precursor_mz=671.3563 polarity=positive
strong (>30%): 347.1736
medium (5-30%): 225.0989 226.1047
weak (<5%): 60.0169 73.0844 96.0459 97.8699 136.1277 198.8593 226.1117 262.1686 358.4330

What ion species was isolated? [2M+Na]+
Chemical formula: C20H24N2O2
What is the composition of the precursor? C40H48N4NaO4+
How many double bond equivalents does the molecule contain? 10
Give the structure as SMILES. Cc1ccc(C)c(OC2CCN(C(=O)c3cccc(C)n3)CC2)c1
Instrument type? Bruker timsTOF Pro 2
Collision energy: 60 eV
CCS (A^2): 276.0
